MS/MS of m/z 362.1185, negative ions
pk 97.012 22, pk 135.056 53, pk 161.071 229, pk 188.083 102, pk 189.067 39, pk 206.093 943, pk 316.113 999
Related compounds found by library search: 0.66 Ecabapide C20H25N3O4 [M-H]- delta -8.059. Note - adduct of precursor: [M+HCOO]-. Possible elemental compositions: C16H19N3O2S (+1.6 ppm), C11H19F4N3OS (+5.7 ppm), C12H25ClFNO3S (-7.8 ppm), C14H18F3N3S (+9.3 ppm); 48 CHNOPSFCl formulas within 10 ppm. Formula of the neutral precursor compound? C16H19N3O2S. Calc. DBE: 9. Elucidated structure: O=C(NCCc1cccs1)C(C)Nc1cccc(C(N)=O)c1. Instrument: Bruker timsTOF Pro 2. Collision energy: stepped 20/40/60 eV. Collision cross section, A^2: 181.1.
